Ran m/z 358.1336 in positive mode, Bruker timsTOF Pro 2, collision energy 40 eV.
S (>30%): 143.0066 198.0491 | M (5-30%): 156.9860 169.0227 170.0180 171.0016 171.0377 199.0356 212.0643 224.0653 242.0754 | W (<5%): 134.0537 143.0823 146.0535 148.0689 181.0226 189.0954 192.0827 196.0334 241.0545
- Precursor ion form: [M+H]+
- Which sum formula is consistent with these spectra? C16H21ClFN3O3
- Connectivity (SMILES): CCNC(=O)NC(=O)C(C)NC1CCOC1c1ccc(Cl)c(F)c1
